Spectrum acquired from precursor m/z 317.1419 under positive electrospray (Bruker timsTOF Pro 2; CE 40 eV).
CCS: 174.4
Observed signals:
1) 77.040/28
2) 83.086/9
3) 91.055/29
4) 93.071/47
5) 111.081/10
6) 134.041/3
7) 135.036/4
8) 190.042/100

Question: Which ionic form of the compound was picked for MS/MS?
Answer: [M+H]+
Question: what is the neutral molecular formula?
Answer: C16H17FN4O2
Question: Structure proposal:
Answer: O=C(NC12CCCC1OCC2)c1cnn(-c2ccc(F)cc2)n1
